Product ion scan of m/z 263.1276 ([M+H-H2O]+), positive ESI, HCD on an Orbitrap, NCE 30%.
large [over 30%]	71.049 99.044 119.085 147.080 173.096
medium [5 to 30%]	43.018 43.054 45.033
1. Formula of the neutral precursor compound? C15H20O5
2. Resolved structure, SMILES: C=C(CO)C12OC1C1(C)C(=CC2=O)C(O)C(O)CC1C
